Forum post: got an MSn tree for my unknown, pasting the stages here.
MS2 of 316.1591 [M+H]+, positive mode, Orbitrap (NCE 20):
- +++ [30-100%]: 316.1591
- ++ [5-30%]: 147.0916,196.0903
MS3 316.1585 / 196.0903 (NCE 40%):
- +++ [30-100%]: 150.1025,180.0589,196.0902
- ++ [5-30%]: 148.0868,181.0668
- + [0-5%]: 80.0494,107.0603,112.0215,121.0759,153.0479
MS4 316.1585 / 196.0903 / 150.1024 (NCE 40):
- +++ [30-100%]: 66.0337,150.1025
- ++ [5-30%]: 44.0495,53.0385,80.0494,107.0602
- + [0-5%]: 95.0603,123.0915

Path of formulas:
C16H22N5S+, minus C7H8N2 gives C9H14N3S+, minus CH2S gives C8H12N3+
What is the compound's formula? C16H21N5S
Any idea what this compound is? 4,5-dimethyl-2-(methylsulfanyl)-6-[4-(pyridin-2-yl)piperazin-1-yl]pyrimidine
Top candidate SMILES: CSc1nc(C)c(C)c(N2CCN(c3ccccn3)CC2)n1
